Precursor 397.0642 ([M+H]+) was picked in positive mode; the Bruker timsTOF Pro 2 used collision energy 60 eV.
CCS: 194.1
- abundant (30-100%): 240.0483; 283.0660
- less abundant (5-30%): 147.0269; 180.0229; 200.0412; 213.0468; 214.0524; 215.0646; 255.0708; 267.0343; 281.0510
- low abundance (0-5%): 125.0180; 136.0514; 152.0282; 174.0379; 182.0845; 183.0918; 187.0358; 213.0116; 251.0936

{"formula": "C18H13ClN6OS", "smiles": "Cn1ccnc1-c1sc(NC(=O)c2ncncc2Cl)nc1-c1ccccc1"}
